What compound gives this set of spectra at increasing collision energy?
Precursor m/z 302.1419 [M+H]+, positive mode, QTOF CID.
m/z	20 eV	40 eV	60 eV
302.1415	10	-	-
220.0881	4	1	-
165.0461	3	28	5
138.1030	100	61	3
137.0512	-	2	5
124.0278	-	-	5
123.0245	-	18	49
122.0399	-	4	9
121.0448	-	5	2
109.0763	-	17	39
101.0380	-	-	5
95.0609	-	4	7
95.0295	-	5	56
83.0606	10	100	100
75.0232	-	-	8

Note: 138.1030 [C7H12N3+] is the top peak at low CE, replaced by 83.0606 [C4H7N2+] once the energy is high.
fragments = 165.0461 C8H6FN2O+; 138.1030 C7H12N3+; 109.0763 C6H9N2+; 95.0295 C6H4F+; 83.0606 C4H7N2+
formula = C15H16FN5O
smiles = Cc1cnn(CCNCc2nnc(-c3ccc(F)cc3)o2)c1
